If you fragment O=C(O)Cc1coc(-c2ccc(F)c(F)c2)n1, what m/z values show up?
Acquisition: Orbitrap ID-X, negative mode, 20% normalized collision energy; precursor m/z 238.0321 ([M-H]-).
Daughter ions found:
tall (above 30% of base peak):
194.042 138.016 55.019
medium (5-30%):
238.032 146.041 113.021
short (below 5%):
178.031 174.036 153.016 52.019 44.998
